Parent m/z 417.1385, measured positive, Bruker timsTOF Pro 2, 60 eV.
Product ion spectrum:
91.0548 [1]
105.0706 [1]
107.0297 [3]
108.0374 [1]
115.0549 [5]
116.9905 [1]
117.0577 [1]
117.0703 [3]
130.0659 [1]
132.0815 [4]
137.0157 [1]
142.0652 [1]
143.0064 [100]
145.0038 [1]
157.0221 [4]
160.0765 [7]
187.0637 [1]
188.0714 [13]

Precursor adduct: [M+H]+. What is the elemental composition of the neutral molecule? C22H22ClFN2O3. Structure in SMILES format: COc1cccc2c(=O)c(C)c(C(=O)NC(c3ccc(Cl)cc3F)C(C)C)[nH]c12.
